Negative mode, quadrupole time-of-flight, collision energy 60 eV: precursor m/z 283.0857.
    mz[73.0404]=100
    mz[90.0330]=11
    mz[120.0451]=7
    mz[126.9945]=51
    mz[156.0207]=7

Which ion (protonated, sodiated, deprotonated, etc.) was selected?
[M-H]-
Formulas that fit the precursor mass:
C13H17ClN2O3 (+0.7 ppm), C7H18ClN6O2P (+4.4 ppm), C14H12N4O3 (+7.2 ppm), C8H17FN4O4S (-8.7 ppm), C13H17ClF4 (-8.9 ppm); 31 CHNOPSFCl formulas within 10 ppm
Formula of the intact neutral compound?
C13H17ClN2O3
Assign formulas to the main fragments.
156.0207 C7H7ClNO-, 126.9945 C6H4ClO-, 120.0451 C7H6NO-, 73.0404 C2H5N2O-
Equivalents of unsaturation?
6
Anyone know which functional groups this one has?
amide, benzene ring, aryl chloride
Report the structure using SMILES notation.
CCOc1cc(Cl)ccc1CNC(=O)CNC(C)=O
